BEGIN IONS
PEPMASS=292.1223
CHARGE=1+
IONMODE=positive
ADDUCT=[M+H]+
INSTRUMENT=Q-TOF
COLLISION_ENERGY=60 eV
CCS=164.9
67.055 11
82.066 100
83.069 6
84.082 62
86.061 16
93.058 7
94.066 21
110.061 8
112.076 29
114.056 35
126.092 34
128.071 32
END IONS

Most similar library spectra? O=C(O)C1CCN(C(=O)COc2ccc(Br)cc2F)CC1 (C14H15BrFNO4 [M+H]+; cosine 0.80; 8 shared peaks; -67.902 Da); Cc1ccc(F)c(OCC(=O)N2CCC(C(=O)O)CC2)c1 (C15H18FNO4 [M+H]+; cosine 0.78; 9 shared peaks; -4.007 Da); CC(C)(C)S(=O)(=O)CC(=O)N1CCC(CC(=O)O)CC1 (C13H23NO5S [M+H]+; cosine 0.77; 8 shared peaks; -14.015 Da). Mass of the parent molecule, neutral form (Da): 291.1140. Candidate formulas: C13H17N5OS (-1.2 ppm), C12H21NO5S (+3.4 ppm), C9H19F2NO7 (+7.1 ppm); 27 CHNOPSFCl formulas within 10 ppm. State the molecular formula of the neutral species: C12H21NO5S. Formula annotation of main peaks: 114.056 C5H8NO2+; 84.082 C5H10N+; 82.066 C5H8N+. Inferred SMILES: C1CN(C(=O)CS(=O)(=O)C(C)(C)C)CCC1C(=O)O.
